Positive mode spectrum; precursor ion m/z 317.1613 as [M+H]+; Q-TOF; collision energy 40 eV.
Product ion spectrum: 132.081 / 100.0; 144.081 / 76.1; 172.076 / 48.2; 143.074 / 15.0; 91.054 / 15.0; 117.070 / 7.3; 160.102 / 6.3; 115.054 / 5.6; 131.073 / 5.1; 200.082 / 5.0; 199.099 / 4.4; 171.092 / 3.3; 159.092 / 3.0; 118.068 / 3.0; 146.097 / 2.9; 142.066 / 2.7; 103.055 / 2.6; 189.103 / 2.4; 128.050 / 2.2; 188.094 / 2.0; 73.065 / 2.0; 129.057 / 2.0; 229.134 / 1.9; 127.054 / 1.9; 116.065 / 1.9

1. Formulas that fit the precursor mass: C16H20N4O3 (+1.5 ppm), C14H17FN8 (-6.3 ppm), C13H26F2O4S (+6.4 ppm), C11H26F2N4S2 (-8.5 ppm), C14H19F3N4O (+9.3 ppm); 36 CHNOPSFCl formulas within 10 ppm
2. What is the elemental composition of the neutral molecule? C16H20N4O3
3. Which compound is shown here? methyl 2-methyl-2-{[5-methyl-1-(4-methylphenyl)-1H-1,2,3-triazol-4-yl]formamido}propanoate
4. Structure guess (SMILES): COC(=O)C(C)(C)NC(=O)c1nnn(-c2ccc(C)cc2)c1C
